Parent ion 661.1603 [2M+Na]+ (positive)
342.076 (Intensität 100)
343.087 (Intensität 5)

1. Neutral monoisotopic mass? 319.0856
2. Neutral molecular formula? C16H14FNO5
3. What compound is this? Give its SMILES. O=C(c1ccc(Oc2ccccc2)o1)N1CCC(F)(C(=O)O)C1
4. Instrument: Bruker timsTOF Pro 2
5. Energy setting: 40 eV
6. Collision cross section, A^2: 244.2
